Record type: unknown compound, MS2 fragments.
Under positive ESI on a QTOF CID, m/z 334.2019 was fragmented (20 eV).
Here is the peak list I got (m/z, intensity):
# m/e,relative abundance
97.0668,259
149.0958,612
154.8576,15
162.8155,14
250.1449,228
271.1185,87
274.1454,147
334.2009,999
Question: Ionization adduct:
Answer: [M+H]+
Question: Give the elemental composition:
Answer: C19H27NO4
Question: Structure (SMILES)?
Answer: C(=O)(N1CCOC2(CCCOC2)C1)C(C)(C)Cc1ccc(O)cc1
